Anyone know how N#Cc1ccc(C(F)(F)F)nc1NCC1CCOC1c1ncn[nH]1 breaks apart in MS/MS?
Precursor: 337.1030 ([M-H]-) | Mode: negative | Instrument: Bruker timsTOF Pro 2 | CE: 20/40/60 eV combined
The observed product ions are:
108.0575=15%
116.0260=19%
120.0571=2% = C6H6N3-
138.0674=9% = C6H8N3O-
159.0175=3% = C6H2F3N2-
186.0283=100% = C7H3F3N3-
337.1031=53% = C14H12F3N6O-
Ion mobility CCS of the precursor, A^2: 169.3
